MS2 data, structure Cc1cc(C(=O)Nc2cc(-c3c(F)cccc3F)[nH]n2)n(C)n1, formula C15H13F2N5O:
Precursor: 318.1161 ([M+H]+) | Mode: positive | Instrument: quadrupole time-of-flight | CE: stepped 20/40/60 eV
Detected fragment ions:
above 30% of base peak: m/z 318.1171 [C15H14F2N5O+], 300.1062 [C15H12F2N5+], 222.0479 [C10H6F2N3O+], 123.0559 [C6H7N2O+], 97.0767 [C5H9N2+]
5-30%: m/z 193.0576, 154.0452, 151.0360
CCS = 174.8
